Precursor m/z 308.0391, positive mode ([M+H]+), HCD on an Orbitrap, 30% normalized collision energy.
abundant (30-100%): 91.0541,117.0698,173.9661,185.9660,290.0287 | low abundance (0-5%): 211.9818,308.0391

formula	C13H14BrN3O
groups	alcohol, benzene ring, pyrimidine, aryl bromide
smiles	OC(CNc1ncc(Br)cn1)Cc1ccccc1
